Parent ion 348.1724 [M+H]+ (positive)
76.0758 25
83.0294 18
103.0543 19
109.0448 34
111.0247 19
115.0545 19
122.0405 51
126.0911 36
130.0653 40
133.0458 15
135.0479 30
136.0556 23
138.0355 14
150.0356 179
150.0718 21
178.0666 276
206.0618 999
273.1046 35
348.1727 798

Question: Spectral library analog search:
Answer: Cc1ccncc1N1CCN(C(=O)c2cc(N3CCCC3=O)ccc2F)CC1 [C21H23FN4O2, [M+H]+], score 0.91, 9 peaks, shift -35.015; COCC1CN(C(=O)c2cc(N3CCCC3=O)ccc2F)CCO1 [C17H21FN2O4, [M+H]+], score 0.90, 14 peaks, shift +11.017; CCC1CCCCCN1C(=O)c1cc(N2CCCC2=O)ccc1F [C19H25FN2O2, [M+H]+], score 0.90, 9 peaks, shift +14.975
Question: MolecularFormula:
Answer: C18H22FN3O3
Question: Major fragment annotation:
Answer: 206.0618 C11H9FNO2+, 178.0666 C10H9FNO+, 150.0356 C8H5FNO+, 130.0653 C9H8N+, 122.0405 C7H5FN+
Question: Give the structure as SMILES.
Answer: CN1CCOC2CN(C(=O)c3cc(N4CCCC4=O)ccc3F)CC21
Question: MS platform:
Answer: Bruker timsTOF Pro 2
Question: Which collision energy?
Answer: stepped 20/40/60 eV
Question: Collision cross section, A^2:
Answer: 175.2
